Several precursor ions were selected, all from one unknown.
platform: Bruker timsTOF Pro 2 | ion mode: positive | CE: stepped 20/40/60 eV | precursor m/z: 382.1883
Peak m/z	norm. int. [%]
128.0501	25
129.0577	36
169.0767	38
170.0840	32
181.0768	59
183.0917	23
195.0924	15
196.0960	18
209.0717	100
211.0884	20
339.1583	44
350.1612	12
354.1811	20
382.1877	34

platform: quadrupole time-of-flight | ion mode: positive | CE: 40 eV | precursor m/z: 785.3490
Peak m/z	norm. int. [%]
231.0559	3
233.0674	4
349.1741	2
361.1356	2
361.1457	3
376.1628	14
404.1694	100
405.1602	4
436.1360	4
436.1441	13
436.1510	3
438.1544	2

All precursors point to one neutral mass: 381.1810 from 382.1883 as [M+H]+; 381.1799 from 785.3490 as [2M+Na]+.
Elemental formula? C20H23N5O3. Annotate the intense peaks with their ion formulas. from the [M+H]+ precursor, 350.1612 C19H20N5O2+, 129.0577 C9H7N+, 128.0501 C9H6N+. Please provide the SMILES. COCC1CC(OC)CN1C(=O)c1nnn(-c2cccc3cccnc23)c1C. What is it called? 8-{4-[(2S,4S)-4-methoxy-2-(methoxymethyl)pyrrolidine-1-carbonyl]-5-methyl-1H-1,2,3-triazol-1-yl}quinoline.
